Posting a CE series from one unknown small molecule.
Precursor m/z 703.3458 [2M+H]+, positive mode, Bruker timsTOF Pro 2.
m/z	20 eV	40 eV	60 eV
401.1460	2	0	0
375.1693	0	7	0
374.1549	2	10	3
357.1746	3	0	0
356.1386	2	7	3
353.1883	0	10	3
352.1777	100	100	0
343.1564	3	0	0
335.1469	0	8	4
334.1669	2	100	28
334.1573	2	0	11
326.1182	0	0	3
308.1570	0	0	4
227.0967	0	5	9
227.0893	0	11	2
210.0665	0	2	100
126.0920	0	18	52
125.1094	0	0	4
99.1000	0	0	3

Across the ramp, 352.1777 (C19H22N5O2+) is the base peak at the low end and 210.0665 (C12H8N3O+) at the high end.
Fragments	352.1777 C19H22N5O2+, 334.1669 C19H20N5O+, 210.0665 C12H8N3O+, 126.0920 C7H12NO+
Formula	C19H21N5O2
Smiles	N(C(=O)c1cc(C)n(-c2cccc(C#N)c2)n1)C1CCC(=O)NC1(C)C
